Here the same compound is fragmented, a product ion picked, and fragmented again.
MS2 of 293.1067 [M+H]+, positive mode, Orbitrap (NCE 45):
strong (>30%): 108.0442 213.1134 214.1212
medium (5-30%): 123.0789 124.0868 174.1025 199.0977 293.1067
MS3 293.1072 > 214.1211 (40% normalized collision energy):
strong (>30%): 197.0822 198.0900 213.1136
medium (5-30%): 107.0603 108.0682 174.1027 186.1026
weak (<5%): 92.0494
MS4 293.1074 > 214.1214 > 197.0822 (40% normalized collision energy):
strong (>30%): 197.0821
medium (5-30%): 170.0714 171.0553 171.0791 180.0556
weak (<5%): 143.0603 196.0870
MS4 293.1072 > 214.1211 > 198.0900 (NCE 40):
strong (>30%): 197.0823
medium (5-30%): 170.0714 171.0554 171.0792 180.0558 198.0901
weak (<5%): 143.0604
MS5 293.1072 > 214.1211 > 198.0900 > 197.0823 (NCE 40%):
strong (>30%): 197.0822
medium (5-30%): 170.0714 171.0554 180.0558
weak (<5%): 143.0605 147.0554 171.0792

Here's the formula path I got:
C13H17N4O2S+ -(CH3O2S)-> C12H14N4+ -(CH5)-> C11H9N4+
C13H17N4O2S+ -(CH3O2S)-> C12H14N4+ -(CH4)-> C11H10N4+ -(H)-> C11H9N4+
Formula: C13H16N4O2S
Smiles: CCc1cc(NCc2ccc(S(C)(=O)=O)nc2)ncn1
